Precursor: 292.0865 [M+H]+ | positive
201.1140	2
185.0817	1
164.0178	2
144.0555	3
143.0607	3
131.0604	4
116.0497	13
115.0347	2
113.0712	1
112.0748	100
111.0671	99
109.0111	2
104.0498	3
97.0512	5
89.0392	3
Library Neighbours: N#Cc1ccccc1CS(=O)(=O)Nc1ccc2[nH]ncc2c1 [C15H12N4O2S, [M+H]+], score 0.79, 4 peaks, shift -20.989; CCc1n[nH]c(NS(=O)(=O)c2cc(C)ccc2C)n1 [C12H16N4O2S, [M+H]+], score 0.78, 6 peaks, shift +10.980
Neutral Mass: 291.0790
Formula: C12H13N5O2S
Precursor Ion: C12H14N5O2S+
Smiles: CCc1n[nH]c(NS(=O)(=O)c2cccc(CC#N)c2)n1
Instrument: Bruker timsTOF Pro 2
Collision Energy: 40 eV
Ccs: 225.4
